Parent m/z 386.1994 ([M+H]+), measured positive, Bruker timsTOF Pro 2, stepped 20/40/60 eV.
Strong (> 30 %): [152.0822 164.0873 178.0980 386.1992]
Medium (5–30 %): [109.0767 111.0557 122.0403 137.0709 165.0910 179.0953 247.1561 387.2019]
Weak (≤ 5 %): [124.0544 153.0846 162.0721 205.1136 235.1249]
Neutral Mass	385.1914
Precursor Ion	C20H25FN5O2+
Fragments	178.0980 C9H12N3O+, 164.0873 C10H11FN+, 152.0822 C7H10N3O+, 137.0709 C7H9N2O+, 111.0557 C5H7N2O+
Formula	C20H24FN5O2
Rdbe	11
Groups	lactam, methoxy, tertiary amine, aniline nitrogen, benzene ring, piperazine, pyrimidine
Smiles	COc1cc(N2CCN(C3CCCN(c4ccccc4F)C3=O)CC2)ncn1
Name	1-(2-fluorophenyl)-3-[4-(6-methoxypyrimidin-4-yl)piperazin-1-yl]piperidin-2-one
